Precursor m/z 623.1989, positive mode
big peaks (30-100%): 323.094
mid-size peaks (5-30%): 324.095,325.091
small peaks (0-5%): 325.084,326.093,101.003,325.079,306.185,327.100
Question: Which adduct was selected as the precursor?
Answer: [2M+Na]+
Question: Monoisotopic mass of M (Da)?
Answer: 300.1045
Question: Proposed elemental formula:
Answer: C15H16N4OS
Question: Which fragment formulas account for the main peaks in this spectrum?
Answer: 323.094 C15H16N4NaOS+
Question: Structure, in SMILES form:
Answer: Cn1nccc1C1=CC2CCC(C1)N2C(=O)c1cscn1
Question: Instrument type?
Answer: Bruker timsTOF Pro 2
Question: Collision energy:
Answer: 40 eV
Question: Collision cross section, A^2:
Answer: 240.3
